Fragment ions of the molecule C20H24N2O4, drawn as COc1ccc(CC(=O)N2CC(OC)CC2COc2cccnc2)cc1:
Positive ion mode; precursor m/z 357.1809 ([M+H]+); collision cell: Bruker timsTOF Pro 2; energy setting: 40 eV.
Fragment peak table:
<pre>
82.066 ... 9 C5H8N+
114.092 ... 9 C6H12NO+
121.065 ... 23 C8H9O+
262.144 ... 100 C15H20NO3+
</pre>
CCS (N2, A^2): 177.0
